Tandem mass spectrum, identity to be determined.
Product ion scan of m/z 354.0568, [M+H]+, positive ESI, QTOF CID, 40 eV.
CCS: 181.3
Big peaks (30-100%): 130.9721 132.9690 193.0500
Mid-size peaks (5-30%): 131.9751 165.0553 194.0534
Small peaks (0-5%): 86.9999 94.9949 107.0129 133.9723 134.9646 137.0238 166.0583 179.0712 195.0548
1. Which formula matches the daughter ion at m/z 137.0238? C7H5O3+
2. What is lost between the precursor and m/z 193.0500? C6H8ClNS
3. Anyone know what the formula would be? C16H16ClNO4S
4. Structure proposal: COc1cc(C(=O)N(C)Cc2ccc(Cl)s2)cc2c1OCCO2
